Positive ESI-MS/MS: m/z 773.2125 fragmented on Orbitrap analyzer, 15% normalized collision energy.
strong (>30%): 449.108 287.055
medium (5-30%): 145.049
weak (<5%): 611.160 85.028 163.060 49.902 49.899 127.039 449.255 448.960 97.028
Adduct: [M+H]+
Formula: C33H40O21
Class: Phenylpropanoids and polyketides / Flavonoids
Np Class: Shikimates and Phenylpropanoids; Flavonoids
Name: Kaempferol 3-sophoroside-7-glucoside
Smiles: O=c1c(OC2OC(CO)C(O)C(O)C2OC2OC(CO)C(O)C(O)C2O)c(-c2ccc(O)cc2)oc2cc(OC3OC(CO)C(O)C(O)C3O)cc(O)c12
Reported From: Equisetum ramosissimum, Crocus sativus and others
